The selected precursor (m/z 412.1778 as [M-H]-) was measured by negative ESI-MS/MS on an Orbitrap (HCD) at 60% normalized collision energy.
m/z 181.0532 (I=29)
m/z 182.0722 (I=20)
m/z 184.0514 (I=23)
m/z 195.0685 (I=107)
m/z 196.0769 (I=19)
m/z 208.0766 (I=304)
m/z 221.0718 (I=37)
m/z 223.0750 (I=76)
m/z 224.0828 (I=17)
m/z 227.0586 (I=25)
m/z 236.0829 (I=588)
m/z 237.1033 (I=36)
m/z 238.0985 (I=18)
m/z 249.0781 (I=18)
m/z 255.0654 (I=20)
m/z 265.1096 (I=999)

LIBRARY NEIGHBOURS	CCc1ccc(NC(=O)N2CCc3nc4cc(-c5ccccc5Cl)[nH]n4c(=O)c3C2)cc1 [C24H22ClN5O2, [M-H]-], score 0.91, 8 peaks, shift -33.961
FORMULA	C24H23N5O2
PRECURSOR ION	C24H22N5O2-
SMILES	CCc1cccc(NC(=O)N2CCc3nc4cc(-c5ccccc5)[nH]n4c(=O)c3C2)c1
